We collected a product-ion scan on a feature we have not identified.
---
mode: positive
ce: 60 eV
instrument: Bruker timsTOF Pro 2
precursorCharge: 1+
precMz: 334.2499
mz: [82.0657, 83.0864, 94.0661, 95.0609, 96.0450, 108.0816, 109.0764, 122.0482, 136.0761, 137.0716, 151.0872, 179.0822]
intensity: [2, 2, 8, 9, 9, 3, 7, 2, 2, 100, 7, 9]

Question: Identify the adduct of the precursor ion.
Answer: [M+H]+
Question: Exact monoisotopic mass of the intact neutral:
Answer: 333.2416
Question: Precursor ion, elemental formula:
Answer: C19H32N3O2+
Question: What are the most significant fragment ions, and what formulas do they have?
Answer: 137.0716 C7H9N2O+, 96.0450 C5H6NO+, 95.0609 C5H7N2+
Question: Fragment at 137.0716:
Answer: C7H9N2O+
Question: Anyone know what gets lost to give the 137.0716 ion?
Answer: C12H23NO
Question: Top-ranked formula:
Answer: C19H31N3O2
Question: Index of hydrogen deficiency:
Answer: 6
Question: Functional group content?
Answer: amide, pyrimidine
Question: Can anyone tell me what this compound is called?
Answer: N-(3-cyclohexylbutan-2-yl)-3-(4,6-dimethyl-2-oxo-1,2-dihydropyrimidin-5-yl)propanamide
Question: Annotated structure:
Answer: Cc1nc(=O)[nH]c(C)c1CCC(=O)NC(C)C(C)C1CCCCC1
